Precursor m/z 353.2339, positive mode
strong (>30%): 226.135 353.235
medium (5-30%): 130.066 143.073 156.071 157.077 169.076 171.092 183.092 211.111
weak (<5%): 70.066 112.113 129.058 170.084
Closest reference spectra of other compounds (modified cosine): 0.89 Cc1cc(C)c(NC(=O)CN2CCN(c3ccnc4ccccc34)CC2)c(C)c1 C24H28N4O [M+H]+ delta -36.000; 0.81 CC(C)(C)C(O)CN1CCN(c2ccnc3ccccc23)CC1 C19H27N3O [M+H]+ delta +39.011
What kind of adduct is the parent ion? [M+H]+
Candidate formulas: C21H28N4O (+0.9 ppm), C13H32N6O3S (+2.7 ppm), C18H34F2O2S (+5.3 ppm); 27 CHNOPSFCl formulas within 10 ppm
Proposed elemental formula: C21H28N4O
Major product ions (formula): 226.135 C14H16N3+; 183.092 C12H11N2+; 171.092 C11H11N2+; 157.077 C10H9N2+; 156.071 C10H8N2+
Translate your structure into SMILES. CC1CCCCN1C(=O)CN1CCN(c2ccnc3ccccc23)CC1
Instrument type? Bruker timsTOF Pro 2
Which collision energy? stepped 20/40/60 eV
CCS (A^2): 194.9
